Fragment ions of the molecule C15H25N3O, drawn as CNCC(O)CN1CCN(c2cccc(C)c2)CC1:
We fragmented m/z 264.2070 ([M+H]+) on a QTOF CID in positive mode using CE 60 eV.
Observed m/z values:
|mass/charge|relative abundance|ion|
|:---|:---|:---|
|70.0659|100|C4H8N+|
|88.0762|86|C4H10NO+|
|91.0547|1000|C7H7+|
|105.0703|47|C8H9+|
|107.0732|26|C7H9N+|
|117.0575|75|C8H7N+|
|118.0654|579|C8H8N+|
|120.0810|49|C8H10N+|
|130.0656|114|C9H8N+|
|132.0808|71|C9H10N+|
|134.0966|91|C9H12N+|
|144.0812|38|C10H10N+|
|146.0970|140|C10H12N+|
|159.0922|116|C10H11N2+|
|173.1077|66|C11H13N2+|
|174.1156|117|C11H14N2+|
Ion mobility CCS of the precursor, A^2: 168.0
